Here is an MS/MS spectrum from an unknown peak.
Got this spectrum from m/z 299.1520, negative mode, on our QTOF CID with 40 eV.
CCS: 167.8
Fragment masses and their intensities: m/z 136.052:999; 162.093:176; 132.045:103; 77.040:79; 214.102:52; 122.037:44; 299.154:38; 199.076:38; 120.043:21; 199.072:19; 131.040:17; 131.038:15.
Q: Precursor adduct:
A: [M-H]-
Q: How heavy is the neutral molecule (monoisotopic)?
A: 300.1586
Q: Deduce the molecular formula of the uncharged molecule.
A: C16H20N4O2
Q: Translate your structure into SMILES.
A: CCCNC(=O)c1cccc(C(=O)Nc2c(C)n[nH]c2C)c1
